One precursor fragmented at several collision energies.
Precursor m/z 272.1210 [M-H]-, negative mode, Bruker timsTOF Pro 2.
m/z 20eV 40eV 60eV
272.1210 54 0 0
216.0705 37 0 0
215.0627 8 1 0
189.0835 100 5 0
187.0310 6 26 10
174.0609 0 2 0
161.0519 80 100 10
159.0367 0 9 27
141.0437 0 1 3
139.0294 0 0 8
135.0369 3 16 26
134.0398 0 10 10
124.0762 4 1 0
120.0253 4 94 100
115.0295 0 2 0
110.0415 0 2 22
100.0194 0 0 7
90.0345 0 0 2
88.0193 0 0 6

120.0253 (C7H3FN-) becomes the base peak at high energy, while 189.0835 (C11H10FN2-) holds that role at low energy.
Fragment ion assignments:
216.0705 C12H9FN2O-, 189.0835 C11H10FN2-, 187.0310 C10H4FN2O-, 161.0519 C9H6FN2-, 159.0367 C9H4FN2-, 135.0369 C7H4FN2-, 120.0253 C7H3FN-, 110.0415 C6H5FN-
Assigned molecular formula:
C15H16FN3O
What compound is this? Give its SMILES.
N#Cc1cc(F)ccc1N1CCCC1C(=O)NC1CC1
